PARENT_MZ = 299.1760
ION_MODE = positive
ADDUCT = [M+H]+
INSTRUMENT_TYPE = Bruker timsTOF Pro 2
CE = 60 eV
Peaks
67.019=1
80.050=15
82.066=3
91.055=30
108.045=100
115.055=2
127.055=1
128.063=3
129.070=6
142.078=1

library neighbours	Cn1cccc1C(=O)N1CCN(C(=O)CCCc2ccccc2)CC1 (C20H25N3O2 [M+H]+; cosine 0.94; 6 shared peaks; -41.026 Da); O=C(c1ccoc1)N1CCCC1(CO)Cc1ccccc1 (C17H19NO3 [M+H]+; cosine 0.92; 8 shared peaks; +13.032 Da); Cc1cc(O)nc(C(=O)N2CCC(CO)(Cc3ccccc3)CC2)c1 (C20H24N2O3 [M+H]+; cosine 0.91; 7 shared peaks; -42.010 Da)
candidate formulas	C18H22N2O2 (+2.0 ppm), C8H23FN8OS (-4.1 ppm), C17H27ClO2 (-4.1 ppm); 24 CHNOPSFCl formulas within 10 ppm
formula	C18H22N2O2
fragments	129.070 C10H9+, 128.063 C10H8+, 108.045 C6H6NO+, 91.055 C7H7+, 80.050 C5H6N+
rdbe	9
smiles	Cc1[nH]ccc1C(=O)N1CCCC1(CO)Cc1ccccc1
